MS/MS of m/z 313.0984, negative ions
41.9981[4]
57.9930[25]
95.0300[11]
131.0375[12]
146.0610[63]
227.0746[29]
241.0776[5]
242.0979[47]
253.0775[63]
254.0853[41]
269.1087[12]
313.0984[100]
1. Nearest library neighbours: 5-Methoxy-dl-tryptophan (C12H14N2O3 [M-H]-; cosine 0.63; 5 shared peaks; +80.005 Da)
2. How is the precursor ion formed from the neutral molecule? [M-H]-
3. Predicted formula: C17H15FN2O3
4. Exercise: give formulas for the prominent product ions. 254.0853 C15H11FN2O-; 253.0775 C15H10FN2O-; 242.0979 C15H13FNO-
5. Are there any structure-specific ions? 41.9981 = cyanate
6. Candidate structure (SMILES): Cn1cc(C=CC(=O)c2cccc(F)c2)cc1C=CC(=O)NO
7. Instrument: Orbitrap ID-X, MSn scans merged into one pseudo-MS2
8. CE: NCE 20/30/40/60 merged
